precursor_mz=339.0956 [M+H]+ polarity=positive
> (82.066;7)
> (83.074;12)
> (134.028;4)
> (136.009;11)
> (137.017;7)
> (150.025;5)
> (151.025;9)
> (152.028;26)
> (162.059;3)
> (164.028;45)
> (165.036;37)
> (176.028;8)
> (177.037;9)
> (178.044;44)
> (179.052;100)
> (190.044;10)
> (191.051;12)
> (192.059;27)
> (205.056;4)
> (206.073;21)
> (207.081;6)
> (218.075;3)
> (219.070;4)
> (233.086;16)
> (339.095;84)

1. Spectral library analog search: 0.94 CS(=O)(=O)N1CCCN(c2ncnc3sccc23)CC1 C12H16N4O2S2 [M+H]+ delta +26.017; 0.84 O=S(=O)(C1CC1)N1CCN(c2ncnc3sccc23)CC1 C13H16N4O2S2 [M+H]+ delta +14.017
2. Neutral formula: C14H18N4O2S2
3. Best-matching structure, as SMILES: O=S(=O)(C1CC1)N1CCCN(c2ncnc3sccc23)CC1
4. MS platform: Bruker timsTOF Pro 2
5. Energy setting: 40 eV
6. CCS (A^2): 169.4
